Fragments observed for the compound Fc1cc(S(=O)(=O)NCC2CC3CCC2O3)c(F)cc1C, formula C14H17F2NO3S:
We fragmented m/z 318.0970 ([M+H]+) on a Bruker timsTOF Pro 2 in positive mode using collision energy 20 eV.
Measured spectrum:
MZ = [220.0246, 93.0708, 190.9975, 300.0863, 111.0821, 108.0811, 91.0552, 77.0377, 208.0277, 208.0227, 222.0222, 81.0690, 77.0404, 211.0336, 194.0003];
ab = [100, 72, 51, 49, 14, 11, 11, 7, 7, 5, 3, 3, 3, 2, 2];
assignment = ["", "", "", "", "C7H11O+", "C7H10N+", "", "", "C7H8F2NO2S+", "", "", "", "", "", ""]
